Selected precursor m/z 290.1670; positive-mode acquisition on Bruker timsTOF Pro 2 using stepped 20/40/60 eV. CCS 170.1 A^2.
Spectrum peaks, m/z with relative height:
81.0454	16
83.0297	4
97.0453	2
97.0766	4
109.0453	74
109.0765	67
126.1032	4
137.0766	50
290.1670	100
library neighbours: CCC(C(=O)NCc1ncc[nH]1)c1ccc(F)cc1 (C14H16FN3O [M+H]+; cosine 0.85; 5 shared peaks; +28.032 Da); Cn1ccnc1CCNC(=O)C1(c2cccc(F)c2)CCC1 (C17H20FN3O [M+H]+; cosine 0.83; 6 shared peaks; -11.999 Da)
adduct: [M+H]+
neutral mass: 289.1590
formula: C16H20FN3O
precursor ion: C16H21FN3O+
groups: amide, benzene ring, imidazole, aryl fluoride
smiles: CCn1ccnc1CNC(=O)C(C)(C)c1ccc(F)cc1
